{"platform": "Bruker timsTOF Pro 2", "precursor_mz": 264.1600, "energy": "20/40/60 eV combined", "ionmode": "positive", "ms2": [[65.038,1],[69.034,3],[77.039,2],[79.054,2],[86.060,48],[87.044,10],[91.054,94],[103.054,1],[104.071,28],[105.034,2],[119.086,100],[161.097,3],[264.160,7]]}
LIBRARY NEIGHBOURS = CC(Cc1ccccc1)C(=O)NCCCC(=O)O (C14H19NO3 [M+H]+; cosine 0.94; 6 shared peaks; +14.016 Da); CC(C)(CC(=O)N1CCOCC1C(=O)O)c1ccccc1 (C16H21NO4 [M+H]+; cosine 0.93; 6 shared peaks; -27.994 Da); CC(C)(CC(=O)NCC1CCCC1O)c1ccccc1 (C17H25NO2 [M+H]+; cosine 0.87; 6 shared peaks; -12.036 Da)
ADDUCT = [M+H]+
CANDIDATE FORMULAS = C8H21N7OS (-0.4 ppm), C12H22FNO4 (-2.1 ppm), C15H21NO3 (+2.2 ppm), C13H23F2NS (+3.0 ppm); 8 CHNOPSFCl formulas within 10 ppm
FORMULA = C15H21NO3
FRAGMENTS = 119.086 C9H11+, 104.071 C4H10NO2+, 87.044 C4H7O2+, 86.060 C4H8NO+
DIAGNOSTIC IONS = 77.039 = phenyl
SMILES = CC(C)(CC(=O)NCCCC(=O)O)c1ccccc1
